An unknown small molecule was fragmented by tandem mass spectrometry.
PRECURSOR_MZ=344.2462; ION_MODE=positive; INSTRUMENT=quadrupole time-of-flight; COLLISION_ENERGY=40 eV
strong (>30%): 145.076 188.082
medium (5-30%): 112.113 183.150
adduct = [M+H]+
formula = C19H29N5O
smiles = CN(C)CCC1CCN(C(=O)NCc2nc3ccccc3n2C)CC1
name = 4-[2-(dimethylamino)ethyl]-N-[(1-methyl-1H-1,3-benzodiazol-2-yl)methyl]piperidine-1-carboxamide
